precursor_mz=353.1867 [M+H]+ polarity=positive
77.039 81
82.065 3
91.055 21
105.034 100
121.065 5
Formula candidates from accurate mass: C21H24N2O3 (+2.1 ppm), C13H25F5N2O3 (+2.5 ppm), C16H30F2N2S2 (-6.9 ppm); 47 CHNOPSFCl formulas within 10 ppm. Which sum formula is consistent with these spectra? C21H24N2O3. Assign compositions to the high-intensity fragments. 105.034 C7H5O+; 91.055 C7H7+; 77.039 C6H5+. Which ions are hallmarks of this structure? 105.034 = benzoyl; 91.055 = benzyl/tropylium; 77.039 = phenyl. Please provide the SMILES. N(C(=O)C(OC)c1ccccc1)C1CCN(C(=O)c2ccccc2)CC1. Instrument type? Bruker timsTOF Pro 2. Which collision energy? 60 eV. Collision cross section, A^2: 183.6.
